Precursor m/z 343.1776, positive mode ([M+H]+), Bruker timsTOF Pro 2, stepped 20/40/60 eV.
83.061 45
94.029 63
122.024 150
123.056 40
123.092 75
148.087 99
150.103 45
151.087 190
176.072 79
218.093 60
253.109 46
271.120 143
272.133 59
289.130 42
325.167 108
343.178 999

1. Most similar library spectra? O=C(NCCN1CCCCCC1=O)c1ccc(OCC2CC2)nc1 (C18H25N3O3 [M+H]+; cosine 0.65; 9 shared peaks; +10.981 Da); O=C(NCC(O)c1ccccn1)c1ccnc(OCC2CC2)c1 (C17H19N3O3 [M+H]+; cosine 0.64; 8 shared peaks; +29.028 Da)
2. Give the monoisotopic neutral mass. 342.1692
3. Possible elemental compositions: C18H22N4O3 (+3.3 ppm), C9H27N8O2PS (-3.5 ppm), C11H19FN10O2 (+7.8 ppm); 47 CHNOPSFCl formulas within 10 ppm
4. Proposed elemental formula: C18H22N4O3
5. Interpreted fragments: 325.167 C18H21N4O2+; 271.120 C14H15N4O2+; 151.087 C8H11N2O+; 148.087 C8H10N3+; 122.024 C6H4NO2+
6. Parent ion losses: H2O (water) to 325.167
7. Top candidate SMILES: c1(C2OCCC2NC(=O)c2ccnc(OC3CCC3)c2)nccn1C
